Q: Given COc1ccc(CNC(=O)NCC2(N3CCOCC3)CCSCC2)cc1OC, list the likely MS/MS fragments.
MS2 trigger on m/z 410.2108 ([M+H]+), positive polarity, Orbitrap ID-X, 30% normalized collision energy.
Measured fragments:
88.0756	179
113.0419	22
130.0684	202
151.0753	999
185.0743	47
243.1160	57
323.1421	127
410.2104	32
